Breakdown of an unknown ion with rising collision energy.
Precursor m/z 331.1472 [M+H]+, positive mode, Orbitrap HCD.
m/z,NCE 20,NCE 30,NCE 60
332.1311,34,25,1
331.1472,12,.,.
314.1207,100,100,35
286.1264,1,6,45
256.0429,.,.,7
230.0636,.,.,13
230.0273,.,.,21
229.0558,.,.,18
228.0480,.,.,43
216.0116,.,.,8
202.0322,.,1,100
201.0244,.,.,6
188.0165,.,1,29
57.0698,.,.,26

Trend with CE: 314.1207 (C18H20NO2S+) dominant early, 202.0322 (C11H8NOS+) dominant late.
FORMULA: C18H22N2O2S
SMILES: CC(C)(C)C1CCc2c(sc3c2C(=O)NC(c2ccco2)N3)C1
